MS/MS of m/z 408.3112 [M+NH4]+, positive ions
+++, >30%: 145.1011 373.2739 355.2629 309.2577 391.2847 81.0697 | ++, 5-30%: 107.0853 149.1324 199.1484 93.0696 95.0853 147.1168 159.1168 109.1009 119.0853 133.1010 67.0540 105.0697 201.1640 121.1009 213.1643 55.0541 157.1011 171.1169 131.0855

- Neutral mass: 390.2770
- Give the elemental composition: C24H38O4
- What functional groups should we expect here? carboxylic acid, ketone, alcohol, steroid-type tetracycle
- Assigned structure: CC(CCC(=O)O)C1CCC2C3CCC4CC(O)CCC4(C)C3CC(=O)C12C
- Name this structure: 12-Ketolithocholic acid
- Which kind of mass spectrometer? Orbitrap ID-X
- Energy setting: stepped or merged NCE 15/20/60
